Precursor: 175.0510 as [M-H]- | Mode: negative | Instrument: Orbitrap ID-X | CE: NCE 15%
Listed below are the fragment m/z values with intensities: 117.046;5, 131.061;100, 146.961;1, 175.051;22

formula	C9H8N2O2
smiles	O=C(O)Cn1cnc2ccccc21
